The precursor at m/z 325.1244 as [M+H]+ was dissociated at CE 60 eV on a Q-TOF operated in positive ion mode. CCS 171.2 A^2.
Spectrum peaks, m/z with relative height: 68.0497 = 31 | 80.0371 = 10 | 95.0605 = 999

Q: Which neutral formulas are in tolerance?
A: C13H17FN6OS (+0.8 ppm), C12H19ClF2N4O2 (+2.0 ppm), C15H18ClFN4O (+5.6 ppm), C10H21FN6OS2 (-9.6 ppm); 58 CHNOPSFCl formulas within 10 ppm
Q: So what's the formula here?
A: C13H17FN6OS
Q: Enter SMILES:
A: Cn1nccc1CN1CC(F)CC1CNC(=O)c1cnns1
